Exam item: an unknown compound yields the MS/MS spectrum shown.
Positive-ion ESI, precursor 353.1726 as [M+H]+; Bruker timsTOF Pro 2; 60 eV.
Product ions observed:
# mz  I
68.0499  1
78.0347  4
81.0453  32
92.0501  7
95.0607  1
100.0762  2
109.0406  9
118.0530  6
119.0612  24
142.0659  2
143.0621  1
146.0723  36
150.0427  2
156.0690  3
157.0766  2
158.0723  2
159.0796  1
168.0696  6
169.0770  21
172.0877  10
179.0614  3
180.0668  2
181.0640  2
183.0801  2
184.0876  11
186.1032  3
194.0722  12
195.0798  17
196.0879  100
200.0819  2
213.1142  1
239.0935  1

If [M+H]+ is correct, the neutral compound is 353.1726 - 1.0073 = 352.1653 Da.
For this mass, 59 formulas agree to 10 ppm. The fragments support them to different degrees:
C18H20N6O2 +1.6 ppm, 99%
C15H21FN6O3 -1.7 ppm, 65%
C10H24N8O4S +3.4 ppm, 73%
Scoring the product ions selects C18H20N6O2 (mass error +1.6 ppm, RDBE 12).
Product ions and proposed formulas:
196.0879 C12H10N3+, loss of C6H11N3O2
194.0722 C12H8N3+, loss of C6H13N3O2
184.0876 C11H10N3+, loss of C7H11N3O2
172.0877 C10H10N3+, loss of C8H11N3O2
169.0770 C11H9N2+, loss of C7H12N4O2
146.0723 C8H8N3+, loss of C10H13N3O2
119.0612 C7H7N2+, loss of C11H14N4O2
109.0406 C5H5N2O+, loss of C13H16N4O
81.0453 C4H5N2+, loss of C14H16N4O2
Fragment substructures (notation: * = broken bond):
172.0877 *CC(*)c1nc(-c2cccnc2)c[nH]1
146.0723 *c1nc(-c2cccnc2)c[nH]1
109.0406 *C(=O)Cc1ccn[nH]1
81.0453 *Cc1ccn[nH]1
Note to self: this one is COC1CC(c2nc(-c3cccnc3)c[nH]2)N(C(=O)Cc2ccn[nH]2)C1, C18H20N6O2.
